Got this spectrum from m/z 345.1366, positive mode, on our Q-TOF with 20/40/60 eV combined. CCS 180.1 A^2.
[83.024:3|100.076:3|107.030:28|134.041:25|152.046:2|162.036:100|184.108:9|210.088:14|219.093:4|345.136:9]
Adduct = [M+H]+
Formula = C17H17FN4O3
Fragments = 219.093 C12H12FN2O+, 210.088 C9H12N3O3+, 184.108 C8H14N3O2+, 162.036 C9H5FNO+, 134.041 C8H5FN+
Smiles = Cc1noc(C2CN(C(=O)c3cc4c(F)cccc4[nH]3)CC(C)O2)n1
